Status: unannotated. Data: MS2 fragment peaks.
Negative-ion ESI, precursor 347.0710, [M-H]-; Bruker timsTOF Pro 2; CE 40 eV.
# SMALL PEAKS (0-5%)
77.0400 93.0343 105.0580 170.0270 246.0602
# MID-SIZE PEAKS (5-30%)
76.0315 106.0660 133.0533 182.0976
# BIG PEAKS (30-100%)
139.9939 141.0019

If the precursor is [M-H]-, then M = 347.0710 + 1.0073 = 348.0783 Da.
Mass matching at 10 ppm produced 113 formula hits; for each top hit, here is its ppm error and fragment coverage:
C16H16N2O5S +0.8 ppm, 100%
C15H14FN4O3P -1.4 ppm, 100%
C14H18F2N2O2S2 +1.4 ppm, 100%
Tie-break: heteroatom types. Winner C16H16N2O5S (+0.8 ppm, RDBE 10); runner-up C15H14FN4O3P needs more element kinds.
Interpretation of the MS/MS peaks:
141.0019 C6H5O2S-, loss of C10H10N2O3
139.9939 C6H4O2S-, loss of C10H11N2O3
133.0533 C8H7NO-, loss of C8H8NO4S
106.0660 C7H8N-, loss of C9H7NO5S
76.0315 C6H4-, loss of C10H11N2O5S
Substructure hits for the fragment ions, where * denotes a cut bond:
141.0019 *c1ccc(S(*)(=O)=O)cc1
139.9939 *c1ccc(S(*)(=O)=O)cc1
133.0533 *c1ccc(C(=O)NC)cc1
106.0660 *Cc1cccc(N*)c1
Answer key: 2-{3-[4-(methylcarbamoyl)benzenesulfonamido]phenyl}acetic acid (C16H16N2O5S); SMILES CNC(=O)c1ccc(S(=O)(=O)Nc2cccc(CC(=O)O)c2)cc1
